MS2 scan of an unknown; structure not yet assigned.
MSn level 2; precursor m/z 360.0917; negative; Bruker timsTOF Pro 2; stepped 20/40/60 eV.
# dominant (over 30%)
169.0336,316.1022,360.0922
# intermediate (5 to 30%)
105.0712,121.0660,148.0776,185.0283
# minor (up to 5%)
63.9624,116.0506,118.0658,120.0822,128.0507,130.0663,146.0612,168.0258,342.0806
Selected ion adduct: [M-H]-. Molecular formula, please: C18H19NO5S. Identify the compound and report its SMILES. Cc1cc(S(=O)(=O)N2CC(O)Cc3ccccc32)cc(C(=O)O)c1C.
